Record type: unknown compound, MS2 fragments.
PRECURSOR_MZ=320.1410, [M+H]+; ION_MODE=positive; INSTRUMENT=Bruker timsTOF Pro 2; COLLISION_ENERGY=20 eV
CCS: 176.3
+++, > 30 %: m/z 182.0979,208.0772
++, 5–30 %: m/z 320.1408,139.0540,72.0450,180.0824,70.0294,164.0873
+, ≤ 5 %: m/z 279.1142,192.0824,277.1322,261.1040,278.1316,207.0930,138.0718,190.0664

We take [M+H]+, so the intact neutral weighs 320.1410 - 1.0073 = 319.1337 Da.
Formula: C16H18FN3O3, +1.6 ppm, RDBE 9 (one of 44 candidates at 10 ppm).
Interpreting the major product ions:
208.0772 C11H11FNO2+, loss of C5H8N2O
182.0979 C10H13FNO+, loss of C6H6N2O2
180.0824 C10H11FNO+, loss of C6H8N2O2
164.0873 C10H11FN+, loss of C6H8N2O3
72.0450 C3H6NO+, loss of C13H13FN2O2
70.0294 C3H4NO+, loss of C13H15FN2O2
Structure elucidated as c1(C)noc(C)c1NC(=O)N1CCOC(c2ccccc2F)C1; its formula is C16H18FN3O3.
